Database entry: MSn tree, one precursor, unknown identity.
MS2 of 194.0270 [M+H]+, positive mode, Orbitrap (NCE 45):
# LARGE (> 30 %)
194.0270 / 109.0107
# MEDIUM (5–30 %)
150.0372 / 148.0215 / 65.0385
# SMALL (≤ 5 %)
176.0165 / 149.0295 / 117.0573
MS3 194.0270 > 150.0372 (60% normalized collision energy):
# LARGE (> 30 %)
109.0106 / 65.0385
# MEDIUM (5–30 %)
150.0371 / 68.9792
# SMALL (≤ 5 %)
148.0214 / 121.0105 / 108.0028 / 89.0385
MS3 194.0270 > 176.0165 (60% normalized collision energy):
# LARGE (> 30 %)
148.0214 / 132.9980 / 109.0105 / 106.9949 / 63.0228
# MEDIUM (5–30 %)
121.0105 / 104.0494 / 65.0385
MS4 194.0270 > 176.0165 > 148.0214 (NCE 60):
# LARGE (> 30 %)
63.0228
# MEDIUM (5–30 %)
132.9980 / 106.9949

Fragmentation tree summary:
C9H8NO2S+ -(CO2)-> C8H8NS+
C9H8NO2S+ -(H2O)-> C9H6NOS+ -(CO)-> C8H6NS+
{"formula": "C9H7NO2S", "smiles": "Cc1nc2ccc(C(=O)O)cc2s1"}
